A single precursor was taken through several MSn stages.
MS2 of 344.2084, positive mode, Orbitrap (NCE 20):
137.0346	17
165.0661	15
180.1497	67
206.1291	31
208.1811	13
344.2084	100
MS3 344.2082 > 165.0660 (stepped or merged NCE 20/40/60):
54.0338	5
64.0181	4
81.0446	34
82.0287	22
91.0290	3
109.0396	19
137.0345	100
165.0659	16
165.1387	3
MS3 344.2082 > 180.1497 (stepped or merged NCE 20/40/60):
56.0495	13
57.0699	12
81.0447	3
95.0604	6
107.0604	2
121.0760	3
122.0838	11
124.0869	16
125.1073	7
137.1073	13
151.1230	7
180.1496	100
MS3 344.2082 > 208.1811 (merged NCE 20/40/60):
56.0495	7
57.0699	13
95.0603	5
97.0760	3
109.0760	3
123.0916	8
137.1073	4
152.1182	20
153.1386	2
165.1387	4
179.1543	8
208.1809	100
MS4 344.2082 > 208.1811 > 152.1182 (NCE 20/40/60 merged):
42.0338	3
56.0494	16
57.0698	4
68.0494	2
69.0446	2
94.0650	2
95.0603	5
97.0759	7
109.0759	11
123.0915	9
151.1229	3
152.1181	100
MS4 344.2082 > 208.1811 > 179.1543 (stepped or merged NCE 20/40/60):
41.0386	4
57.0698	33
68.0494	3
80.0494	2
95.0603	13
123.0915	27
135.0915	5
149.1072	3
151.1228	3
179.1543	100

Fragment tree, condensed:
C18H26N5O2+ -(C10H17N3)-> C8H9N2O2+
C18H26N5O2+ -(C8H8N2O2)-> C10H18N3+
Selected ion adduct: [M+H]+
Which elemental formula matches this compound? C18H25N5O2
Annotation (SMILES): CCOc1ncccc1NC(=O)N1CCn2nc(C(C)(C)C)cc2C1
